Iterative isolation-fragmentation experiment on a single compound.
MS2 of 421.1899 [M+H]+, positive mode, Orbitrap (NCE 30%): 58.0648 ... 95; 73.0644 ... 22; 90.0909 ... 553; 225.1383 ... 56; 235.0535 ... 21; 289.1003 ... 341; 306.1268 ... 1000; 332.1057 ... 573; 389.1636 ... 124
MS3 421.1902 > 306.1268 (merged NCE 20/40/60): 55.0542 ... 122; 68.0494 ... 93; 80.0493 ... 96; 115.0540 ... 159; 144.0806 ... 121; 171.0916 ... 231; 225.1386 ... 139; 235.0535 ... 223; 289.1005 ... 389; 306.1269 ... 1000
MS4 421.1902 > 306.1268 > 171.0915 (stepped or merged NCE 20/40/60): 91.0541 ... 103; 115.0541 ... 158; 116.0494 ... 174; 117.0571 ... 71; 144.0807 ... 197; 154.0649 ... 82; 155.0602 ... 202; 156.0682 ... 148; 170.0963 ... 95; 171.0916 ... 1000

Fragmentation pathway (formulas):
C20H29N4O4S+ -(C5H9NO2)-> C15H20N3O2S+ -(C4H9NO2S)-> C11H11N2+
Q: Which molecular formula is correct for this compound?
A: C20H28N4O4S
Q: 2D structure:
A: COCCCNC(=O)NC1CCN(C2=NS(=O)(=O)C(c3ccccc3)=C2C)CC1
Q: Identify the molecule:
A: 1-(3-METHOXYPROPYL)-3-[1-(4-METHYL-1,1-DIOXIDO-5-PHENYL-3-ISOTHIAZOLYL)-4-PIPERIDINYL]UREA
